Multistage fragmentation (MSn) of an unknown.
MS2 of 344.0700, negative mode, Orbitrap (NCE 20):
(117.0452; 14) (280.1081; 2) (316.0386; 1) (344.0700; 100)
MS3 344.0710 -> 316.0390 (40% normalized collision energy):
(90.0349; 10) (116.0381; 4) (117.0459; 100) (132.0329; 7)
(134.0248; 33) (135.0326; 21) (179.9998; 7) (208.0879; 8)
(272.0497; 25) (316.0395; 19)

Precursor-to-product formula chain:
C16H14N3O4S- -(C2H4)-> C14H10N3O4S-
Q: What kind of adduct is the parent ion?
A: [M-H]-
Q: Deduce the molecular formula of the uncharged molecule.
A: C16H15N3O4S
Q: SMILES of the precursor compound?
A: CCOC(=O)c1ccc(NS(=O)(=O)c2c[nH]c3ncccc23)cc1
